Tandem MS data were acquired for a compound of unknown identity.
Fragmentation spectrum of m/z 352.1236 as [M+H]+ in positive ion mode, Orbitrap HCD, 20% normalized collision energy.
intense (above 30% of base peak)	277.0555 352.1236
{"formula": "C15H18FN5O2S", "smiles": "COCCNC(=O)CSc1nnc2n1CCN2c1ccc(F)cc1"}
